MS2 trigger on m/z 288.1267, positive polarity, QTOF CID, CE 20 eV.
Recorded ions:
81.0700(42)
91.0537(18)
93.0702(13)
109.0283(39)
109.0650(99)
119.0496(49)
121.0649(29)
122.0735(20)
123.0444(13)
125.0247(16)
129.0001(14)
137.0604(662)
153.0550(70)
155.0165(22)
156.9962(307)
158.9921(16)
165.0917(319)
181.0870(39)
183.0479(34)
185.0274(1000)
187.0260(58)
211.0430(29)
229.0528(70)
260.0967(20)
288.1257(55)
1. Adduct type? [M+H]+
2. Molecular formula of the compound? C13H21NO4S
3. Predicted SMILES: CCCNS(=O)(=O)c1cc(OCC)ccc1OCC
